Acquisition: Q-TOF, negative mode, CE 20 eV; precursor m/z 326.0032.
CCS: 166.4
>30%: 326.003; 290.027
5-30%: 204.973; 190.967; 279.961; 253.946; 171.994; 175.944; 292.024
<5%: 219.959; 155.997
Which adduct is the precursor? [M-H]-
Looking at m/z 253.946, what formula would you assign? C7H6Cl2NO3S-
Suggest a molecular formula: C11H15Cl2NO4S
Compound: 3,4-dichloro-N-(1-hydroxybutan-2-yl)-2-methoxybenzene-1-sulfonamide
Suggested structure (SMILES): CCC(CO)NS(=O)(=O)c1ccc(Cl)c(Cl)c1OC
